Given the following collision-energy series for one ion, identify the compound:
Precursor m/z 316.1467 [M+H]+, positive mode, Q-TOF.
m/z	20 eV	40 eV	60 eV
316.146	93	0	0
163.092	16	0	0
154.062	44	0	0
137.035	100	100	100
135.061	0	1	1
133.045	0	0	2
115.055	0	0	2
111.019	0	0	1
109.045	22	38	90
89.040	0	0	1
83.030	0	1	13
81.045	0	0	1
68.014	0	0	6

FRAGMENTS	163.092 C11H12F+, 154.062 C6H8N3O2+, 137.035 C6H5N2O2+, 109.045 C7H6F+
FORMULA	C17H18FN3O2
SMILES	O=C(NCC1(c2cccc(F)c2)CCC1)c1cc2n(n1)CCO2
